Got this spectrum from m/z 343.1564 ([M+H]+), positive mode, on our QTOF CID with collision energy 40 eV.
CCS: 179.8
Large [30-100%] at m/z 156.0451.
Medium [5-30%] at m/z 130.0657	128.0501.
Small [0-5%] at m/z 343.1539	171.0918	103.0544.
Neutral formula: C21H18N4O. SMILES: Cc1nccn1-c1ccccc1CNC(=O)c1cccc2cccnc12.
